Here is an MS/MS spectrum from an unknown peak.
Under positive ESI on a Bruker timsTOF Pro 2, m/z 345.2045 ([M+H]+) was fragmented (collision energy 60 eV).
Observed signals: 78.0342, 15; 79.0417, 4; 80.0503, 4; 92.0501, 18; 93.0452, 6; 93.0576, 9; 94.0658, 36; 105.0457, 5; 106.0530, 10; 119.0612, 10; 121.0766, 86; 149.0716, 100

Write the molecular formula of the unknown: C17H24N6O2. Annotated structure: CN(C)c1ccncc1C(=O)NCC1CC(c2nncn2C)CC1O.
